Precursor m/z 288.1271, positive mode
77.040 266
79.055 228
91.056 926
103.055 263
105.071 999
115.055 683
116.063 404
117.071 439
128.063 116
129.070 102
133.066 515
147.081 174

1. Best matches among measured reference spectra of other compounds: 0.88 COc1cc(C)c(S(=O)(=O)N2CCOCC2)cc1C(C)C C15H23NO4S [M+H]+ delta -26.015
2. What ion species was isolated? [M+H]+
3. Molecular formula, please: C13H21NO4S
4. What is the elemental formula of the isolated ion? C13H22NO4S+
5. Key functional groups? alcohol, methoxy, sulfonamide, benzene ring
6. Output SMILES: COc1cc(C)c(S(=O)(=O)NCCO)cc1C(C)C
7. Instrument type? Bruker timsTOF Pro 2
8. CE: 60 eV
9. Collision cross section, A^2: 176.8
